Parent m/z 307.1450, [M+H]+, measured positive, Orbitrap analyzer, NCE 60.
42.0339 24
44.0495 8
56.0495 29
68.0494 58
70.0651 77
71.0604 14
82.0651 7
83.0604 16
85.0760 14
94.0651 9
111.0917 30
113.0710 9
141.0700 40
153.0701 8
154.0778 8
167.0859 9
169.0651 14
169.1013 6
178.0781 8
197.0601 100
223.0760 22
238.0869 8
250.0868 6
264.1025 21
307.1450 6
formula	C19H18N2O2
precursor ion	C19H19N2O2+
groups	secondary amine, benzene ring, piperazine
smiles	O=c1cc(N2CCNCC2)oc2c(-c3ccccc3)cccc12
